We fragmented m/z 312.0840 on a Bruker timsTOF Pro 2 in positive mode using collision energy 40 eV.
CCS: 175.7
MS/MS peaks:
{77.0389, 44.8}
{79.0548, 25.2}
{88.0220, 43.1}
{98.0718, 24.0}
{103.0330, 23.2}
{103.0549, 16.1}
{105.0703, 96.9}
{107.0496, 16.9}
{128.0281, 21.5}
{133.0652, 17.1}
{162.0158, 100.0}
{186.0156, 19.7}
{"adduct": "[M+H]+", "formula": "C13H17N3O2S2", "groups": "alcohol, aniline nitrogen, thioether, benzene ring", "smiles": "CCNc1nnc(SCC(O)COc2ccccc2)s1"}
